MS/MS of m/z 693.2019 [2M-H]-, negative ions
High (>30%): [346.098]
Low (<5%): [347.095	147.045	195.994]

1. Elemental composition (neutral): C15H17N5O3S
2. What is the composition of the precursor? C30H33N10O6S2-
3. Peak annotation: 346.098 C15H16N5O3S-
4. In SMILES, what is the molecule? O=c1[nH]c2ccc(S(=O)(=O)NCc3cn4c(n3)CCCC4)cc2[nH]1
5. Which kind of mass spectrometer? Bruker timsTOF Pro 2
6. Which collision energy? 20/40/60 eV combined
7. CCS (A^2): 247.4
